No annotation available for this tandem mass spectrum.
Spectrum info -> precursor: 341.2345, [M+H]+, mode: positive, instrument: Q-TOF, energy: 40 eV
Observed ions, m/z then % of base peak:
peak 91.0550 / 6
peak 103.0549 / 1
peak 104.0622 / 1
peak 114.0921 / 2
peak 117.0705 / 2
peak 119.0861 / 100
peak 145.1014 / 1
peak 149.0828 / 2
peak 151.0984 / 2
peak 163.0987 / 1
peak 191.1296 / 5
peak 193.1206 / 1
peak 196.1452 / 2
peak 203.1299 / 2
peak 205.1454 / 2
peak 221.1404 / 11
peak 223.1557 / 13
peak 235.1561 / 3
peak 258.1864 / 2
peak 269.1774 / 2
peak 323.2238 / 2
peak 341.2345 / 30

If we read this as [M+H]+, the neutral should be 341.2345 - 1.0073 = 340.2272 Da.
Q: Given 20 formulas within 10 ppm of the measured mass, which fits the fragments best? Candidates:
C17H29FN4O2 -0.7 ppm, 90%
C20H28N4O +2.7 ppm, 94%
C20H36S2 +4.1 ppm, 78%
C17H32N4OS -7.2 ppm, 90%
Final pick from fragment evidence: C20H28N4O, at +2.7 ppm, RDBE 9.
Product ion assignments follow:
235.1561 C12H19N4O+, loss of C8H10
223.1557 C11H19N4O+, loss of C9H10
221.1404 C11H17N4O+, loss of C9H12
191.1296 C10H15N4+, loss of C10H14O
119.0861 C9H11+, loss of C11H18N4O
91.0550 C7H7+, loss of C13H22N4O; benzyl/tropylium
Cleavage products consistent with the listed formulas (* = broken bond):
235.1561 *CN(C)c1cc(N2CCCC(CO)C2)ncn1
223.1557 *N(C)c1cc(N2CCCC(CO)C2)ncn1
221.1404 *N(C)c1cc(N2CCCC(CO)C2)ncn1
191.1296 *C1CCCN(c2cc(N(*)C)ncn2)C1
Compound: [1-(6-{[(2,3-dimethylphenyl)methyl](methyl)amino}pyrimidin-4-yl)piperidin-3-yl]methanol. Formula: C20H28N4O. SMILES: Cc1cccc(CN(C)c2cc(N3CCCC(CO)C3)ncn2)c1C.
